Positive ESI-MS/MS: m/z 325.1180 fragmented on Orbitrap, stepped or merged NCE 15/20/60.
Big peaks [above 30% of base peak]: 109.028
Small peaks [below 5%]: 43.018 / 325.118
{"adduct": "[M+H]+", "neutral_mass": "324.1110", "formula": "C18H16N2O4", "fragments": "109.028 C6H5O2+", "groups": "amide, benzene ring, furan", "smiles": "Cc1occc1C(=O)NNC(=O)COc1ccc2ccccc2c1", "name": "2-methyl-N'-[(2-naphthyloxy)acetyl]-3-furohydrazide"}
